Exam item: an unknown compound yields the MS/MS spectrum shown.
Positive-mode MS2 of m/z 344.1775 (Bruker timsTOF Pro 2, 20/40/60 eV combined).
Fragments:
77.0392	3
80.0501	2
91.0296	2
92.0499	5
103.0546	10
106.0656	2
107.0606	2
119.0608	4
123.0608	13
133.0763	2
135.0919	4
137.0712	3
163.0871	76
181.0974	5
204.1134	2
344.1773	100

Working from [M+H]+: M = 344.1775 - 1.0073 = 343.1702 Da.
Elemental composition C19H22FN3O2 (+1.8 ppm, RDBE 10), picked from 44 formulas within 10 ppm.
Interpretation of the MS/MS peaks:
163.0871 C9H11N2O+, loss of C10H12FNO
135.0919 C8H11N2+, loss of C11H12FNO2
123.0608 C8H8F+, loss of C11H15N3O2
119.0608 C7H7N2+, loss of C12H16FNO2
103.0546 C8H7+, loss of C11H16FN3O2
Each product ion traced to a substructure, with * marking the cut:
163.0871 *c1cc(N2CCOCC2)ccn1
123.0608 *CCc1ccc(F)cc1
103.0546 *CCc1ccc(*)cc1
Answer: C19H22FN3O2, CN(CCc1ccc(F)cc1)C(=O)c1cc(N2CCOCC2)ccn1
